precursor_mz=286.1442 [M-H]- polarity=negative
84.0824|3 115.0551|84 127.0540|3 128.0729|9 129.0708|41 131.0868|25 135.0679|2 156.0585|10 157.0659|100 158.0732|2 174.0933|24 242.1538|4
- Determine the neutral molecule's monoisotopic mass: 287.1521
- Formula: C17H21NO3
- Which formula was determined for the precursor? C17H20NO3-
- Which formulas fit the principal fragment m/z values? 242.1538 C16H20NO-; 174.0933 C11H12NO-; 157.0659 C11H9O-; 156.0585 C11H8O-; 131.0868 C10H11-; 129.0708 C10H9-; 128.0729 C6H10NO2-; 115.0551 C9H7-
- Structure, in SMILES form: Cc1ccccc1C1CC1C(=O)NC(C)(C(=O)O)C1CC1
- Instrument: Bruker timsTOF Pro 2
- Energy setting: 40 eV
- Collision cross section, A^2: 176.0
